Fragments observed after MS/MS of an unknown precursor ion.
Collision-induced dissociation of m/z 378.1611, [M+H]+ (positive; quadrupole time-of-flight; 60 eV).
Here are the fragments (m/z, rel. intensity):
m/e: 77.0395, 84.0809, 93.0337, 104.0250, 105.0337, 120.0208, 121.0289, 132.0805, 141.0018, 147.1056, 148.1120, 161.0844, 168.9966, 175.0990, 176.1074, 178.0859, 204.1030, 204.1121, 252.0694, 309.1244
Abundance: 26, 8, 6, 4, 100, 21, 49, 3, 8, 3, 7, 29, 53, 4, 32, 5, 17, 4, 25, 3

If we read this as [M+H]+, the neutral should be 378.1611 - 1.0073 = 377.1538 Da.
formula_candidates=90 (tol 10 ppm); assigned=C17H23N5O3S; error=+4.4 ppm; rdbe=9
Proposed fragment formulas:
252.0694 C12H14NO3S+, loss of C5H10N4
168.9966 C7H5O3S+, loss of C10H19N5
105.0337 C7H5O+, loss of C10H19N5O2S; benzoyl
84.0809 C5H10N+, loss of C12H14N4O3S; tetrahydropyridinium (piperidine type)
77.0395 C6H5+, loss of C11H19N5O3S; phenyl
Observed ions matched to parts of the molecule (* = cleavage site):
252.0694 *C(=O)c1cccc(S(=O)(=O)N2CCCCC2)c1
168.9966 *C(=O)c1cccc(S(*)(=O)=O)c1
105.0337 *C(=O)c1cccc(*)c1
84.0809 *N1CCCCC1
Result: 3-(piperidine-1-sulfonyl)-N-[3-(1H-1,2,4-triazol-1-yl)propyl]benzamide | C17H23N5O3S | O=C(NCCCn1cncn1)c1cccc(S(=O)(=O)N2CCCCC2)c1
